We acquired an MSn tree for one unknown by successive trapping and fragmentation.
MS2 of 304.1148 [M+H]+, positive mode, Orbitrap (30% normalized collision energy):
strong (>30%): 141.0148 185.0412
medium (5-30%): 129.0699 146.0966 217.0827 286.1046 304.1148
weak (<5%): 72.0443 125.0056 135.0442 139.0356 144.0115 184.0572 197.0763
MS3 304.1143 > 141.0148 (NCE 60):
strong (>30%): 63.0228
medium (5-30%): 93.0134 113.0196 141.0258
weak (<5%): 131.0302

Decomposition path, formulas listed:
C17H16F2NO2+ -(C10H13NO)-> C7H3F2O+
State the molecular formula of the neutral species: C17H15F2NO2. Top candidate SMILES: O=C(c1c(F)cccc1F)N1CCOC(c2ccccc2)C1.
